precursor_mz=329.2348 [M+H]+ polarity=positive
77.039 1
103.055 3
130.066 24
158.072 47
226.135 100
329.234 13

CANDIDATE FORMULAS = C11H30ClFN8 (+2.8 ppm), C19H28N4O (+3.7 ppm), C16H32N4OS (-6.6 ppm); 13 CHNOPSFCl formulas within 10 ppm
FORMULA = C19H28N4O
FRAGMENTS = 226.135 C14H16N3+, 158.072 C9H8N3+, 130.066 C9H8N+
SMILES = CC(C)C(O)CNCc1cn(C2CCCC2)nc1-c1ccccn1
NAME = 1-({[1-cyclopentyl-3-(pyridin-2-yl)-1H-pyrazol-4-yl]methyl}amino)-3-methylbutan-2-ol
INSTRUMENT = Bruker timsTOF Pro 2
COLLISION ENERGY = stepped 20/40/60 eV
CCS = 186.7
